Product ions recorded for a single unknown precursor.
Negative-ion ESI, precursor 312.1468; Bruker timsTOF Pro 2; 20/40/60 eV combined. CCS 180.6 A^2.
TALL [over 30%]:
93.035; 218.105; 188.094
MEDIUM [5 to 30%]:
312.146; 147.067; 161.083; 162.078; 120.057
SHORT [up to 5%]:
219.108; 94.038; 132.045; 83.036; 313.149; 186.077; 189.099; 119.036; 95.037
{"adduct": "[M-H]-", "formula": "C16H19N5O2", "smiles": "CCc1cc(NCC(O)COc2ccccc2)n2ncnc2n1"}
